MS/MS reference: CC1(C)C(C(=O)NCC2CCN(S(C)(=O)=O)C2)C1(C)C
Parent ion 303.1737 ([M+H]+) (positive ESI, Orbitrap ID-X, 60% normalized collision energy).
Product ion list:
m/z 41.0385:4 (C3H5+)|55.0540:100 (C4H7+)|57.0697:62 (C4H9+)|69.0332:5 (C4H5O+)|69.0696:27 (C5H9+)|83.0852:12 (C6H11+)|84.0805:3 (C5H10N+)|97.1009:40 (C7H13+)|125.0958:53 (C8H13O+)|137.0116:2
